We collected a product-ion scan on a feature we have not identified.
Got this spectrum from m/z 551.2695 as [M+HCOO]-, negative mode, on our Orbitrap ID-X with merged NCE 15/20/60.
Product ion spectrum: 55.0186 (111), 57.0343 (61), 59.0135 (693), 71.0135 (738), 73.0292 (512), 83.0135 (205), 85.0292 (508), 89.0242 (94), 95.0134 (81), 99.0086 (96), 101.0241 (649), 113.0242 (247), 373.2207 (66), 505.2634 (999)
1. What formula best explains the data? C24H42O11
2. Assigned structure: CC(O)C=CC1C(C)CC(OC2OC(COC3OCC(O)(CO)C3O)C(O)C(O)C2O)CC1(C)C
